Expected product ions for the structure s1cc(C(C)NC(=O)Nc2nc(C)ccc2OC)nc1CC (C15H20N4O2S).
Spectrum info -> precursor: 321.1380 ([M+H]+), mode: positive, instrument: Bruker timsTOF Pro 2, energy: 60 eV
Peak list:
65.0387 / 0.088 | 85.0107 / 0.237 | 92.0496 / 1.000 (C6H6N+) | 94.0528 / 0.091 (C5H6N2+) | 122.0477 / 0.122 (C6H6N2O+) | 124.0634 / 0.157 (C6H8N2O+) | 125.0296 / 0.176 (C6H7NS+) | 140.0534 / 0.357 (C7H10NS+) | 150.0430 / 0.392 (C7H6N2O2+) | 165.0665 / 0.210 (C8H9N2O2+)
